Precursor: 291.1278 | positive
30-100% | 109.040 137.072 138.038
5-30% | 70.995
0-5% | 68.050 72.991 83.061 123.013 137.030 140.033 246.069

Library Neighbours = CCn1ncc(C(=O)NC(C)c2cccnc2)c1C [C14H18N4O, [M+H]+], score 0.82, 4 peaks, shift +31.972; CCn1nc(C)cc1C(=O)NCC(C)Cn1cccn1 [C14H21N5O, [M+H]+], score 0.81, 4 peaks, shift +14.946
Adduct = [M+H]+
Formula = C14H18N4OS
Fragments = 138.038 C7H8NS+, 137.072 C7H9N2O+, 109.040 C5H5N2O+
Smiles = CCn1nc(C)cc1C(=O)NCc1csc(C2CC2)n1
Instrument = Bruker timsTOF Pro 2
Collision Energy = 40 eV
Ccs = 170.7
